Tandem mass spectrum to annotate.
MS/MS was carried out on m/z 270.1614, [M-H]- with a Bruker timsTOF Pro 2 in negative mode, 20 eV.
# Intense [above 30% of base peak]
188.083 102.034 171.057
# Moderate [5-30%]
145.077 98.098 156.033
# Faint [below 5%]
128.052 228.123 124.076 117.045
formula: C16H21N3O
rdbe: 8
groups: nitrile; urea; benzene ring
smiles: C=CCC(CC)NC(=O)NC(C)c1cccc(C#N)c1
